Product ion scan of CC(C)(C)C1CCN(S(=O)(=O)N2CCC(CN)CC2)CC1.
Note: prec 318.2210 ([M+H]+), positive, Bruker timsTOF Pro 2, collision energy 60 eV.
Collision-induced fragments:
m/z        rel_int    label
177.069    40         C6H13N2O2S+
142.159    291        C9H20N+
140.144    90         C9H18N+
113.108    27         C6H13N2+
98.096     33         C6H12N+
96.081     999        C6H10N+
94.065     115        C6H8N+
84.081     128        C5H10N+
82.065     82         C5H8N+
81.058     166        C5H7N+
80.050     158        C5H6N+
79.055     128        C6H7+
77.039     75         C6H5+
69.070     66         C5H9+
68.050     96         C4H6N+
67.055     68         C5H7+
